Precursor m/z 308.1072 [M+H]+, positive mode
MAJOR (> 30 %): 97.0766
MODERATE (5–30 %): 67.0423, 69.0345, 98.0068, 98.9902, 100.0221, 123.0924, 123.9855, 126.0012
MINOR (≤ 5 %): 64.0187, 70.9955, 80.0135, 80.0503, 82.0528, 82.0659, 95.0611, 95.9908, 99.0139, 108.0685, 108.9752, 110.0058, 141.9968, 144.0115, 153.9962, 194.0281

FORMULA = C14H17N3O3S
NAME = 5-[3-(3,5-dimethyl-1H-pyrazol-1-yl)butanamido]thiophene-3-carboxylic acid
SMILES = Cc1cc(C)n(C(C)CC(=O)Nc2cc(C(=O)O)cs2)n1
INSTRUMENT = Bruker timsTOF Pro 2
COLLISION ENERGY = 60 eV
CCS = 175.8
